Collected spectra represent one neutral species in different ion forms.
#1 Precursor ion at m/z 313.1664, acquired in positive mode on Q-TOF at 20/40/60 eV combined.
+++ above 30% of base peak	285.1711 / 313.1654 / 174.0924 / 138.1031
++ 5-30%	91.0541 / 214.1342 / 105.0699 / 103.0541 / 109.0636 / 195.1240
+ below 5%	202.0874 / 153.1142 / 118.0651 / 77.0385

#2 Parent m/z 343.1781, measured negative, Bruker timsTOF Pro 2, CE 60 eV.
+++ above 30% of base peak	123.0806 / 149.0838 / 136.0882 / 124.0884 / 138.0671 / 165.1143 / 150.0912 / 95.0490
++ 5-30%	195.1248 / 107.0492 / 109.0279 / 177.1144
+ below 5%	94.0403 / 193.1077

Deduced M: 344.1853 from 313.1664 as [M+H-CH3OH]+, 344.1854 from 343.1781 as [M-H]-.
Provide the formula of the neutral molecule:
C18H24N4O3
Assigned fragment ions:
from the [M-H]- precursor, 149.0838 C7H9N4-; 138.0671 C6H8N3O-; 136.0882 C7H10N3-; 124.0884 C6H10N3-; 123.0806 C8H11O-
Enter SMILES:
CCCc1n[nH]c(C2CN(C(=O)C(OC)c3ccccc3)CCO2)n1
